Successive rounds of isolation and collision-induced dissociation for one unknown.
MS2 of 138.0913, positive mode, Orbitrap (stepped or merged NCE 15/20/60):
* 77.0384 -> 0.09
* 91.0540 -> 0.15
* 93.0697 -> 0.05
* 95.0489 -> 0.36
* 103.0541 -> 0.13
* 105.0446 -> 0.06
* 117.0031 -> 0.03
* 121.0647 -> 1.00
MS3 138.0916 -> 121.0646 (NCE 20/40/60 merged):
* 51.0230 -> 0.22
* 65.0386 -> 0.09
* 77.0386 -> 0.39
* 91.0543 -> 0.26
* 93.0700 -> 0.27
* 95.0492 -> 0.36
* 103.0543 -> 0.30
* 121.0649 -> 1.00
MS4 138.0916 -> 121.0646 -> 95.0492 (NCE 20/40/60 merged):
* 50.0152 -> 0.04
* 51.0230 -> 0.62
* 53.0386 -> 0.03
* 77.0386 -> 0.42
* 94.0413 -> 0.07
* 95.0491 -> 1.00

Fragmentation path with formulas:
C8H12NO+ -(H3N)-> C8H9O+ -(C2H2)-> C6H7O+
ADDUCT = [M+H]+
FORMULA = C8H11NO
CLASS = Phenethylamines
NP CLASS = Alkaloids / Tyrosine alkaloids / Phenylethylamines
SMILES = NCCc1ccc(O)cc1
NAME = tyramine
REPORTED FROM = Desmodium triflorum, Senegalia berlandieri, among others
